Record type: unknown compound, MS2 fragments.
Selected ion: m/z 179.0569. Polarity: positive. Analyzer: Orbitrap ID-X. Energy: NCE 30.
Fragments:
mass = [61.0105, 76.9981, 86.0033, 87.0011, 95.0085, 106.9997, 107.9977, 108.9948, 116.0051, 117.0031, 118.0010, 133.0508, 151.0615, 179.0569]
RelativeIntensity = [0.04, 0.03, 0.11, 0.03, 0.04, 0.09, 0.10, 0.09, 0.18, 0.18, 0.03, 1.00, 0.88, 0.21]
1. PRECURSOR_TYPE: [M+H]+
2. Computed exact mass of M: 178.0491
3. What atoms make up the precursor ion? C7H7N4O2+
4. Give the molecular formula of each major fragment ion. 151.0615 C6H7N4O+; 133.0508 C6H5N4+
5. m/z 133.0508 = C6H5N4+
6. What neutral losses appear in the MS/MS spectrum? CO (carbon monoxide) to 151.0615; CH2O2 (formic acid (or H2O + CO)) to 133.0508
7. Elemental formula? C7H6N4O2
8. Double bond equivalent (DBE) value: 7
9. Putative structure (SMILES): Cn1ncc2c(C(=O)O)ncnc21
10. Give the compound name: 1-METHYL-1H-PYRAZOLO[3,4-D]PYRIMIDINE-4-CARBOXYLIC ACID
